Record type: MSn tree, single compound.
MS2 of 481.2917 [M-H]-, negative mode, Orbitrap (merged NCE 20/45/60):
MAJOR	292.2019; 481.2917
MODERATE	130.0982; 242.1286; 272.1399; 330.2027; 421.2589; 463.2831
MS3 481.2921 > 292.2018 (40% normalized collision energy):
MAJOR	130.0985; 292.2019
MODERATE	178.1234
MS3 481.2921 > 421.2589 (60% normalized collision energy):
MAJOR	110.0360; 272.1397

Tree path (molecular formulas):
C26H37N6O3- -(C10H11N3O)-> C16H26N3O2-
C26H37N6O3- -(CH4N2O)-> C25H33N4O2-
Formula: C26H38N6O3
Smiles: NC(=O)C(Cc1ccccc1)NC(=O)C(CCCN=C(N)N)NC(=O)C12CC3CC(CC(C3)C1)C2
